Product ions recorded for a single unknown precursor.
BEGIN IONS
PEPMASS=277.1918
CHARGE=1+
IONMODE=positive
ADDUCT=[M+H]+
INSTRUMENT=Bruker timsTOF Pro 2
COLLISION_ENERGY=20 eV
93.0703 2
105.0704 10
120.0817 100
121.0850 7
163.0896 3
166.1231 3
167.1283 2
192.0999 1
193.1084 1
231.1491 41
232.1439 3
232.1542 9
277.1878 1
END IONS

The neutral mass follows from [M+H]+ as 277.1918 - 1.0073 = 276.1845 Da.
Candidates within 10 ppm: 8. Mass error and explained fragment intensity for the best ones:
C13H25FN2O3 -1.4 ppm, 24%
C16H24N2O2 +2.7 ppm, 86%
C11H25ClN6 +5.8 ppm, 26%
C9H21FN8O +8.3 ppm, 37%
Most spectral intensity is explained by C16H24N2O2; it sits at +2.7 ppm with RDBE 6.
So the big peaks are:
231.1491 C14H19N2O+, loss of ethanol (C2H6O)
120.0817 C8H10N+, loss of C8H15NO2
105.0704 C8H9+, loss of C8H16N2O2
Formula C16H24N2O2 - structure C(NC(=O)NC1CCCC1)c1ccccc1COCC.
